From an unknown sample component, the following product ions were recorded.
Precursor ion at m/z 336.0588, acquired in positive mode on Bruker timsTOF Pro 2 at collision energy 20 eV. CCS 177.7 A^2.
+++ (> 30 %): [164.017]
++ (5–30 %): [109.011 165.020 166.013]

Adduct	[M+H]+
Formula	C13H13N5O2S2
Smiles	Cc1nnc(SCc2ncc(-c3cccs3)o2)n1CC(N)=O
Name	2-[3-methyl-5-({[5-(thiophen-2-yl)-1,3-oxazol-2-yl]methyl}sulfanyl)-4H-1,2,4-triazol-4-yl]acetamide
